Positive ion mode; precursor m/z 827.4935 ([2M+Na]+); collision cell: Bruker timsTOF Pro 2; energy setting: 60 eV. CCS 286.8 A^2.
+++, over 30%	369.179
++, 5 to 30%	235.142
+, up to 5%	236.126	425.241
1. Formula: C23H34N2O4
2. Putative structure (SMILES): c1cccc(C(NC(=O)C2CCN(C(=O)C(C)(C)C)CC2)C(=O)OC(C)(C)C)c1
